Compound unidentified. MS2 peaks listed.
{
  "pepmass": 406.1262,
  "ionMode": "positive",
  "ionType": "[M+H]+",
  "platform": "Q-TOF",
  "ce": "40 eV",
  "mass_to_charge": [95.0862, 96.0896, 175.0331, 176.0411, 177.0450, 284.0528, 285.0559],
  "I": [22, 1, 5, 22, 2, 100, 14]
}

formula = C19H23N3O3S2
smiles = CN(C)S(=O)(=O)c1ccc(-c2csc(NC(=O)C3CC4CCC3C4)n2)cc1
